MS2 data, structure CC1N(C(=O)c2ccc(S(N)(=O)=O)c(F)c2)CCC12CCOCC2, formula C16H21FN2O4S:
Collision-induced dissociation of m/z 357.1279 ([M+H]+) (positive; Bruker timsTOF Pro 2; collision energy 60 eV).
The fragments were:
mass=77.0393;height=296
mass=91.0547;height=183
mass=93.0139;height=421
mass=111.0244;height=370
mass=138.0354;height=463
mass=139.0194;height=946
mass=156.9761;height=301
mass=201.9976;height=1000
CCS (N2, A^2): 186.4
